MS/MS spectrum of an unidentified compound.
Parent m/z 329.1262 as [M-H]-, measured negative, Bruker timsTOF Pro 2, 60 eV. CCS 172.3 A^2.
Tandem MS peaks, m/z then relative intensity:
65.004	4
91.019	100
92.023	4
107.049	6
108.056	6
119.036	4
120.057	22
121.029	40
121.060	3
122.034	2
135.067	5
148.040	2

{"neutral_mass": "330.1328", "precursor_ion": "C16H17N4O4-", "fragments": "121.029 C7H5O2-; 120.057 C6H6N3-; 108.056 C5H6N3-; 107.049 C7H7O-; 91.019 C6H3O-", "formula": "C16H18N4O4", "rdbe": "10", "groups": "amide, benzene ring", "smiles": "CN(CC1OCCC1c1ncn[nH]1)C(=O)c1ccc2c(c1)OCO2"}
